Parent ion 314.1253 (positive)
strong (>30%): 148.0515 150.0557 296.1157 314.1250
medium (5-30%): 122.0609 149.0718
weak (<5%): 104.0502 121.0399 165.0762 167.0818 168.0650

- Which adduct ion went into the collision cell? [M+H]+
- Formula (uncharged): C15H15N5O3
- Key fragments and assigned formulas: 296.1157 C15H14N5O2+, 150.0557 C8H8NO2+, 149.0718 C8H9N2O+, 148.0515 C7H6N3O+, 122.0609 C7H8NO+
- Groups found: amide, pyridine, furan
- Tentative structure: CCOc1cccnc1C(=O)NCc1nc(-c2ccco2)n[nH]1
- Which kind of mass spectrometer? Bruker timsTOF Pro 2
- Energy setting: 20 eV
- Collision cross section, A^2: 172.2
